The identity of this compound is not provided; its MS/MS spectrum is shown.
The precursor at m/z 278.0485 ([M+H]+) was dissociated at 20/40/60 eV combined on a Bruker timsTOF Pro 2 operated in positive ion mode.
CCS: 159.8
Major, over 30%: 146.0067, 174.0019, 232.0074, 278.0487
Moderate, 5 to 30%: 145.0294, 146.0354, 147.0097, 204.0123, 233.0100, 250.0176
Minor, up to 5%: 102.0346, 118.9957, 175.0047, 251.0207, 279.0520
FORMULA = C13H11NO4S
SMILES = CCOC(=O)c1nc(-c2ccc3c(c2)OCO3)cs1
